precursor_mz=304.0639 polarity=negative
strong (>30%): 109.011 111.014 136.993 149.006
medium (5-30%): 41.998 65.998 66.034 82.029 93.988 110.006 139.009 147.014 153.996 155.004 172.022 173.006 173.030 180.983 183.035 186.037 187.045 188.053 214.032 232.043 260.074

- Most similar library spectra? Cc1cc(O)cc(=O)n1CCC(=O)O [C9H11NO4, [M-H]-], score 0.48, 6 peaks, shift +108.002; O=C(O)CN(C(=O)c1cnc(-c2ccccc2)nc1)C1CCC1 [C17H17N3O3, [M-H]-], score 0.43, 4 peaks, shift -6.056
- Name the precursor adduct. [M-H]-
- Formula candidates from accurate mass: C16H16FNS2 (+1.2 ppm), C8H18ClFN3O4P (+1.4 ppm), C15H15NO4S (-3.3 ppm), C7H17ClFN5O3S (-4.2 ppm), C8H20NO7PS (+4.5 ppm); 27 CHNOPSFCl formulas within 5 ppm
- Formula: C15H15NO4S
- What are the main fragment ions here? 183.035 C8H9NO2S-, 136.993 C6H3NOS-, 111.014 C5H5NS-, 110.006 C5H4NS-, 109.011 C6H5S-
- Any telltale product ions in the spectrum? 41.998 = cyanate
- Tentative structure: CCOC(=O)c1c(C)[nH]c(=O)c(Sc2ccccc2)c1O
- Instrument: Orbitrap ID-X
- Collision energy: NCE 60
